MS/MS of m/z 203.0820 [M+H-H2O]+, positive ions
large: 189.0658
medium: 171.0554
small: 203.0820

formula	C11H12N2O3
precursor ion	C11H11N2O2+
fragments	189.0658 C10H9N2O2+; 171.0554 C10H7N2O+
smiles	O=C(Nc1cccc(C(=O)O)c1)NC1CC1
instrument	Orbitrap ID-X
collision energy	NCE 20
